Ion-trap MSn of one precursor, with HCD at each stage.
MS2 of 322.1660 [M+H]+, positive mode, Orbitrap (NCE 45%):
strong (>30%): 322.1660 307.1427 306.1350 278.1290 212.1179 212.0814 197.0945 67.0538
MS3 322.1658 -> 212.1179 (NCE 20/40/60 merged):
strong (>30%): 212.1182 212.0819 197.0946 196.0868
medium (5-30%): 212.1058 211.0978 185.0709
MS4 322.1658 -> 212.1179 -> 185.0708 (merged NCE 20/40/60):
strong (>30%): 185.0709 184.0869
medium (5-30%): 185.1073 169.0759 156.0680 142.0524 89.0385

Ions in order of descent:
C18H20N5O+ -(C5H6N2O)-> C13H14N3+
- So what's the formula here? C18H19N5O
- In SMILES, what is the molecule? Cc1ccc(Oc2ccc(Nc3cc(C(C)C)ncn3)cc2)nn1
